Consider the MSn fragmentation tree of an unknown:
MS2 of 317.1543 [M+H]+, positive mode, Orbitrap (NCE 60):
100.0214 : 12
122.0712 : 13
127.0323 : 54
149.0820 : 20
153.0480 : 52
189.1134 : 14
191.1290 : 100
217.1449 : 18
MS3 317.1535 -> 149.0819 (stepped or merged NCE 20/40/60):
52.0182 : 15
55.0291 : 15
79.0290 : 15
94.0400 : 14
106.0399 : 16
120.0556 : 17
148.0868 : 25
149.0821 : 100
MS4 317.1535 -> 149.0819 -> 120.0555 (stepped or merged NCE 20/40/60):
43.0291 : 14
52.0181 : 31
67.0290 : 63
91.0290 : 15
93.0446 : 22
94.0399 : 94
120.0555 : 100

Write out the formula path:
C15H21N6S+ -(C8H12N2S)-> C7H9N4+ -(CH3N)-> C6H6N3+
1. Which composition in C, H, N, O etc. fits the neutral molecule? C15H20N6S
2. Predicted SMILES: c1csc(N2CCN(c3ccnc(N4CCCC4)n3)CC2)n1
3. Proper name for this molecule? 2-(pyrrolidin-1-yl)-4-[4-(1,3-thiazol-2-yl)piperazin-1-yl]pyrimidine
